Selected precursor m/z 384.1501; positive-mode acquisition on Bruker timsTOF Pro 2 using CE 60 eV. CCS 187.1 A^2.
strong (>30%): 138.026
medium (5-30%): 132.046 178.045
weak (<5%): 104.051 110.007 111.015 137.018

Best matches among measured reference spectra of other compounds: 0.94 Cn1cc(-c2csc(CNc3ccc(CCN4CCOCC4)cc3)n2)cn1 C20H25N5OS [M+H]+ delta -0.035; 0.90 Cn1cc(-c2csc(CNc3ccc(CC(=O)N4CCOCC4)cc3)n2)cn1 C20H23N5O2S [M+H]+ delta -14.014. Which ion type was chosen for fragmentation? [M+H]+. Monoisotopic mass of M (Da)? 383.1416. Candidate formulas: C19H21N5O2S (+3.2 ppm), C11H17F4N9O2 (-3.4 ppm), C13H26ClN5O4S (+8.9 ppm); 102 CHNOPSFCl formulas within 10 ppm. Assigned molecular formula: C19H21N5O2S. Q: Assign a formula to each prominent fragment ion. 178.045 C8H8N3S+, 132.046 C8H6NO+. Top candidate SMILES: Cn1cc(-c2csc(CNc3ccc(C(=O)N4CCOCC4)cc3)n2)cn1.
